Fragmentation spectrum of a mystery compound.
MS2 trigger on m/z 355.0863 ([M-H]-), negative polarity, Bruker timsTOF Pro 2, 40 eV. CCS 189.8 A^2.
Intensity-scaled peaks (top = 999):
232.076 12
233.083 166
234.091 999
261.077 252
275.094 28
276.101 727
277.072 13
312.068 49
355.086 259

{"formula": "C17H16N4O3S", "smiles": "CC(=O)Nc1ccc(Nc2ncnc3ccc(S(C)(=O)=O)cc23)cc1"}
